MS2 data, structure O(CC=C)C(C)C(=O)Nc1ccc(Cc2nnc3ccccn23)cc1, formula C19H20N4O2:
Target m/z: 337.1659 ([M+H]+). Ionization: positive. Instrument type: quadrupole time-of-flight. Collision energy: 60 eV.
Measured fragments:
s (over 30%): 78.0340; 93.0449; 106.0655 [C7H8N+]; 132.0563 [C7H6N3+]; 132.0816 [C9H10N+]
m (5 to 30%): 223.0983 [C13H11N4+]; 224.1045
Collision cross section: 191.3
